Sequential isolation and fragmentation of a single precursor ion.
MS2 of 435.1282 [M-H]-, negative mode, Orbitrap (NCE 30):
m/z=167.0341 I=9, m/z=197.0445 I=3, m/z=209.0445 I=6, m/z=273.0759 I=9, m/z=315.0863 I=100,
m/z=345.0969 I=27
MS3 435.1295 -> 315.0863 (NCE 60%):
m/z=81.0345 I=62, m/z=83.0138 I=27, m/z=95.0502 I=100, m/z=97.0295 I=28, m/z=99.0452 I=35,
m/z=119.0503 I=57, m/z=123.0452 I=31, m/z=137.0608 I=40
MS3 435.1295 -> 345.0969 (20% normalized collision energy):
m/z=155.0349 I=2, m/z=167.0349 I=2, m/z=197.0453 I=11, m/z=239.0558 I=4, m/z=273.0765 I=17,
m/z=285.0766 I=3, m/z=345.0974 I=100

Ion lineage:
C21H23O10- -(C4H8O4)-> C17H15O6-
C21H23O10- -(C3H6O3)-> C18H17O7-
1. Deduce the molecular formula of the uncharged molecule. C21H24O10
2. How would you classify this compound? Phenylpropanoids and polyketides > Linear 1,3-diarylpropanoids
3. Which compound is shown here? Nothofagin
4. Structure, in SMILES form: O=C(CCc1ccc(O)cc1)c1c(O)cc(O)c(C2OC(CO)C(O)C(O)C2O)c1O
